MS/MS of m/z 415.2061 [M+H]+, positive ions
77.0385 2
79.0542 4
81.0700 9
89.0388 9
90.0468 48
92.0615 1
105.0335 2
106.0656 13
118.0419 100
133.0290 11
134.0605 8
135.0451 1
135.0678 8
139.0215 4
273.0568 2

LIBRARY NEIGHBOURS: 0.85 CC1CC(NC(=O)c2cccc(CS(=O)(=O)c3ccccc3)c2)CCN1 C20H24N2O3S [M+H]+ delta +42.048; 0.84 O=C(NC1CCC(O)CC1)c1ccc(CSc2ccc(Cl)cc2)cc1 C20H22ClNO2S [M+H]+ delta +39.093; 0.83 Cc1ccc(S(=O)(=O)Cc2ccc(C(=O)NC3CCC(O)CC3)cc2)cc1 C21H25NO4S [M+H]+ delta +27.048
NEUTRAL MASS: 414.1977
FORMULA: C23H30N2O3S
DIAGNOSTIC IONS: 105.0335 = benzoyl, 77.0385 = phenyl
GROUPS: amide, sulfone, tertiary amine, benzene ring
SMILES: Cc1ccc(S(=O)(=O)Cc2ccc(C(=O)NCC3(N(C)C)CCCC3)cc2)cc1
INSTRUMENT: Bruker timsTOF Pro 2
COLLISION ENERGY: 60 eV
CCS: 214.5
